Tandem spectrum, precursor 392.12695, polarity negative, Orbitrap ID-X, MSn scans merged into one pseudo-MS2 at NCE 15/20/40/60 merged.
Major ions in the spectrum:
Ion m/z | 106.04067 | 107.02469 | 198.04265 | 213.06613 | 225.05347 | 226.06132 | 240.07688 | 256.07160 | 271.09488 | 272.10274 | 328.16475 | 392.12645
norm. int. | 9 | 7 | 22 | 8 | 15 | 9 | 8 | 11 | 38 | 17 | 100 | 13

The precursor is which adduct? [M-H]-. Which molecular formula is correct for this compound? C18H23N3O5S. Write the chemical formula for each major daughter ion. 328.16475 C18H22N3O3-, 272.10274 C14H14N3O3-, 256.07160 C13H10N3O3-, 240.07688 C13H10N3O2-, 226.06132 C12H8N3O2-. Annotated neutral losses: O2S (sulfur dioxide) to 328.16475. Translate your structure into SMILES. COc1cccc(C(=O)Nc2c3c(nn2C(C)(C)C)CS(=O)(=O)C3)c1OC.
